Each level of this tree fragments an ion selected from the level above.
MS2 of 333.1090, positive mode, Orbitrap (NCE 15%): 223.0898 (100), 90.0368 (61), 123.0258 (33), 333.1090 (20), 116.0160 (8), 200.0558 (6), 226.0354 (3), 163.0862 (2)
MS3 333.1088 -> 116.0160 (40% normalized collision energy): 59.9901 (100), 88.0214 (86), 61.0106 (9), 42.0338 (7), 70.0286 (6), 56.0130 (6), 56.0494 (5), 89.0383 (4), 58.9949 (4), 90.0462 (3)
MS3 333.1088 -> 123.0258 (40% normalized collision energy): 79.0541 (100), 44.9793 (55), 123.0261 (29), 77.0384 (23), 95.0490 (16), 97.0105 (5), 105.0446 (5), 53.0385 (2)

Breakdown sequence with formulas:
C17H21N2OS2+ -(C13H15NS)-> C4H6NOS+
C17H21N2OS2+ -(C10H14N2OS)-> C7H7S+
ADDUCT: [M+H]+
FORMULA: C17H20N2OS2
SMILES: Cc1ccccc1NC(=O)N1CCSC(c2cccs2)CC1
